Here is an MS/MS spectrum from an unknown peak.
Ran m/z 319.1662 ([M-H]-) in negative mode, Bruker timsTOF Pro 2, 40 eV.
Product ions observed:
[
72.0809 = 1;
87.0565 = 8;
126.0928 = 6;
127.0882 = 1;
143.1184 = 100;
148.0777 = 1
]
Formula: C17H24N2O4
Smiles: CC(NC(=O)CCc1ccc(C(=O)O)cc1)C(=O)NC(C)(C)C
